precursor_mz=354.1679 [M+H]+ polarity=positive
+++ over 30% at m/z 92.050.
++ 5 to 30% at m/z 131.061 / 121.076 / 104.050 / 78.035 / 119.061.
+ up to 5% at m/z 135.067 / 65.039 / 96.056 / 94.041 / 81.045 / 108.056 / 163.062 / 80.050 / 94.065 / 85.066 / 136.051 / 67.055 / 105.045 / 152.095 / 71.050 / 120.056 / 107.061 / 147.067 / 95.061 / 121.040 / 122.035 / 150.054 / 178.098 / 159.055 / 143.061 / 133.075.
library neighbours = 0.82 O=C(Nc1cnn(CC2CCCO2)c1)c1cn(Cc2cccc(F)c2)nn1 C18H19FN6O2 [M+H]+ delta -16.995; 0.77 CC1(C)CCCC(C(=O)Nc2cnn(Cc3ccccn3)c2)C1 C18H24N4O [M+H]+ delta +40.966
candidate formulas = C10H24F4N5O2P (+0.7 ppm), C17H19N7O2 (+1.7 ppm), C15H29FNO3PS (+4.7 ppm), C14H23N7O2S (-7.8 ppm); 52 CHNOPSFCl formulas within 10 ppm
formula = C17H19N7O2
name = N-{1-[(oxolan-2-yl)methyl]-1H-pyrazol-4-yl}-1-[(pyridin-2-yl)methyl]-1H-1,2,3-triazole-4-carboxamide
smiles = O=C(Nc1cnn(CC2CCCO2)c1)c1cn(Cc2ccccn2)nn1
instrument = Bruker timsTOF Pro 2
collision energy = 60 eV
ccs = 195.8
